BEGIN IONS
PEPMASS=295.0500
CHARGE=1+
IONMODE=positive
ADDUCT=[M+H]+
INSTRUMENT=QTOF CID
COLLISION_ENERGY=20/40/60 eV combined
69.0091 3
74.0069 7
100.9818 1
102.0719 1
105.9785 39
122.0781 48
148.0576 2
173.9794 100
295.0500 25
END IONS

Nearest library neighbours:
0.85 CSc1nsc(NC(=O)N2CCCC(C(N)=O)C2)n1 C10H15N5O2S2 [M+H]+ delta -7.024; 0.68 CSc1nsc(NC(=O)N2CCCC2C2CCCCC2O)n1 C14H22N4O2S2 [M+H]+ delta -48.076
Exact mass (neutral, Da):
294.0421
Candidate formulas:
C9H12F2N4OS2 (+2.3 ppm), C8H17ClFO6P (-2.7 ppm), C7H14F3N2O3PS (+4.2 ppm), C13H17Cl2FS (+5.2 ppm), C9H7FN8OS (-6.9 ppm); 69 CHNOPSFCl formulas within 10 ppm
Molecular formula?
C9H12F2N4OS2
Q: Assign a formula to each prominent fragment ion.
173.9794 C4H4N3OS2+; 122.0781 C5H10F2N+
Best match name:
3-cyclopropyl-3-(2,2-difluoroethyl)-1-[3-(methylsulfanyl)-1,2,4-thiadiazol-5-yl]urea
Propose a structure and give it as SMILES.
CSc1nsc(NC(=O)N(CC(F)F)C2CC2)n1
